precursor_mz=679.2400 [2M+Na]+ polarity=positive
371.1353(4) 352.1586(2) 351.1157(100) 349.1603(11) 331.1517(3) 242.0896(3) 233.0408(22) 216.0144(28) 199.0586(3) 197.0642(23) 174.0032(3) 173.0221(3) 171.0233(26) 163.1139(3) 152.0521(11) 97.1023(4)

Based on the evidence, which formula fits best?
C15H21FN2O3S
SMILES:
CC(=O)Nc1cc(S(=O)(=O)NC2CCC(C)CC2)ccc1F
Instrument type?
Bruker timsTOF Pro 2
Which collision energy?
60 eV
CCS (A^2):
293.3
